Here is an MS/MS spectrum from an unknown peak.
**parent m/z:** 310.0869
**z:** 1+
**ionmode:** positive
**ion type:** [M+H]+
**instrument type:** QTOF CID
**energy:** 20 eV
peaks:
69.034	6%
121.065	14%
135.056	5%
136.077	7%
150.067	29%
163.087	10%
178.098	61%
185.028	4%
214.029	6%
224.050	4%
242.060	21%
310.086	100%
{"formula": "C13H15N3O4S", "name": "N-(5-cyclopropyl-1,2,4-oxadiazol-3-yl)-3-ethoxybenzene-1-sulfonamide", "smiles": "CCOc1cccc(S(=O)(=O)Nc2noc(C3CC3)n2)c1"}
